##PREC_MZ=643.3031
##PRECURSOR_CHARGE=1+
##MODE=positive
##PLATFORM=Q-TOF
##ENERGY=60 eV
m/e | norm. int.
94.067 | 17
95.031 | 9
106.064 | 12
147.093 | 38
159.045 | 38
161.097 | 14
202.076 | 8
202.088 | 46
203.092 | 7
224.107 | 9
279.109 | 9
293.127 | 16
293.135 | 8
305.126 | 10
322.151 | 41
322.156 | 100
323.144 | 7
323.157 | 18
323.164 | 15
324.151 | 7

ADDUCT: [2M+H]+
FORMULA: C19H19N3O2
FRAGMENTS: 202.088 C12H12NO2+; 159.045 C10H7O2+; 147.093 C9H11N2+; 94.067 C6H8N+
SMILES: c1c(C)ccc2oc(C(=O)N3CCNCC3c3cccnc3)cc12
